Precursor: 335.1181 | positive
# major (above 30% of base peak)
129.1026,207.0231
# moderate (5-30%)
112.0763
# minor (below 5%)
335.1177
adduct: [M+H]+
formula: C15H18N4O3S
precursor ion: C15H19N4O3S+
fragments: 207.0231 C9H7N2O2S+, 129.1026 C6H13N2O+, 112.0763 C6H10NO+
smiles: COc1cccc2sc(NC(=O)N3CCC(C(N)=O)CC3)nc12
instrument: Bruker timsTOF Pro 2
collision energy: 20 eV
ccs: 177.4
